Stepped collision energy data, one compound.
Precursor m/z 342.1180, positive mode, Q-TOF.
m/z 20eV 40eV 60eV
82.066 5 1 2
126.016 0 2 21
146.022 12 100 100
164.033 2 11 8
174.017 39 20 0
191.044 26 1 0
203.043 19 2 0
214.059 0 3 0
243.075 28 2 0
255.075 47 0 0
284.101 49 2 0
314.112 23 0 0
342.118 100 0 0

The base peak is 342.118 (C14H15F3N5O2+) when the collision energy is low and 146.022 (C6H3F3N+) when it is high.
Adduct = [M+H]+
Fragments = 255.075 C12H10F3N2O+; 243.075 C11H10F3N2O+; 203.043 C8H6F3N2O+; 191.044 C7H6F3N2O+; 174.017 C7H3F3NO+; 146.022 C6H3F3N+
Formula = C14H14F3N5O2
Smiles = C1N(C(=O)c2ccc(C(F)(F)F)cn2)CCC1(O)Cn1ccnn1
